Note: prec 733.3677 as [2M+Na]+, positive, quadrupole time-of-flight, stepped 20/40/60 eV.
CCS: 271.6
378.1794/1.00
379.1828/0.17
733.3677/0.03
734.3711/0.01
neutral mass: 355.1896
formula: C20H25N3O3
precursor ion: C40H50N6NaO6+
